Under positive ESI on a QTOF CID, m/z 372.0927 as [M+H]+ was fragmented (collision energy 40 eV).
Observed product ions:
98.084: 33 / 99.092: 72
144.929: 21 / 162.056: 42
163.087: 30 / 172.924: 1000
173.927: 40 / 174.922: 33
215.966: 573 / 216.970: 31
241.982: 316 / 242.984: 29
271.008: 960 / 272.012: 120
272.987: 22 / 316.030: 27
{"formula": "C15H22BrN3O3", "rdbe": "6", "groups": "amide; tertiary amine; piperazine; furan; aryl bromide", "smiles": "CC(C)(C)NC(=O)CN1CCN(C(=O)c2coc(Br)c2)CC1"}
